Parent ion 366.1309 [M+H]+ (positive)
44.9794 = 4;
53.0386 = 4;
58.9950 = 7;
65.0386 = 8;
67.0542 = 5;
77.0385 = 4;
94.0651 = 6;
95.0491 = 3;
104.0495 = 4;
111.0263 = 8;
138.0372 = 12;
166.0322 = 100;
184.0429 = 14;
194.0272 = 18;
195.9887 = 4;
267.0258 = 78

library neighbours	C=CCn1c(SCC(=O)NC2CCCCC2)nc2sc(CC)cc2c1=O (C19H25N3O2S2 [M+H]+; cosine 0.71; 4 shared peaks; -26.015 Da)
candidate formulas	C19H18F3NO3 (-0.7 ppm), C13H26ClF2NO4S (-0.8 ppm), C17H23N3O2S2 (+1.2 ppm), C16H19N3O7 (+3.6 ppm), C11H26Cl2FN5OS (+4.7 ppm); 49 CHNOPSFCl formulas within 5 ppm
formula	C17H23N3O2S2
groups	amide, thioether, thiophene, pyrimidine
smiles	Cc1sc2nc(SCC(=O)N3CCCCCC3)n(C)c(=O)c2c1C
instrument	Orbitrap ID-X, MSn scans merged into one pseudo-MS2
collision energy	NCE 15/20/30/40/60 merged
